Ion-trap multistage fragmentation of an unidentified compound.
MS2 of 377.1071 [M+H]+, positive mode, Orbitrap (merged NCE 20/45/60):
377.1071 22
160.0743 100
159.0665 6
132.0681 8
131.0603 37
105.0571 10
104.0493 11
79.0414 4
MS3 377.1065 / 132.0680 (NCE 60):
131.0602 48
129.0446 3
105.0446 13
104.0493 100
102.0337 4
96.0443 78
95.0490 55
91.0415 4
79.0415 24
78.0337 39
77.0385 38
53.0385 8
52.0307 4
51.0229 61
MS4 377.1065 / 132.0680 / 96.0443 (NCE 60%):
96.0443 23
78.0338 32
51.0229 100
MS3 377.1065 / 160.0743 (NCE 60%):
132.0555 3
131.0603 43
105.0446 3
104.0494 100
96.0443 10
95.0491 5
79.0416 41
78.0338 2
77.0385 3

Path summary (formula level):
C20H17N4O2S+, minus C12H9O2S gives C8H8N4+
Formula	C20H16N4O2S
Smiles	O=S(=O)(Nc1cc(-c2cccnc2)[nH]n1)c1cccc(-c2ccccc2)c1
